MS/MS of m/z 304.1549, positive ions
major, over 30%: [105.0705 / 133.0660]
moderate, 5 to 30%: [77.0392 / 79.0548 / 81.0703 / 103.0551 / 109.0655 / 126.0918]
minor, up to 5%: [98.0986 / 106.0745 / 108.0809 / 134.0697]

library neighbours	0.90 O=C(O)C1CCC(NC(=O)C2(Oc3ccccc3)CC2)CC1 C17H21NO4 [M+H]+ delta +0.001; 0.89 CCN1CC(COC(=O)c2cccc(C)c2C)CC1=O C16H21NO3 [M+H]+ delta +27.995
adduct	[M+H]+
candidate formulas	C17H21NO4 (+1.9 ppm), C11H22N5O3P (+5.3 ppm), C12H21F4NO3 (+6.2 ppm), C8H20F3N7S (+7.7 ppm); 23 CHNOPSFCl formulas within 10 ppm
formula	C17H21NO4
fragments	133.0660 C9H9O+; 126.0918 C7H12NO+; 109.0655 C7H9O+; 105.0705 C8H9+; 81.0703 C6H9+
rdbe	8
smiles	O=C(O)C(CNC(=O)C1COc2ccccc2C1)CC1CC1
instrument	Bruker timsTOF Pro 2
collision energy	40 eV
ccs	166.4
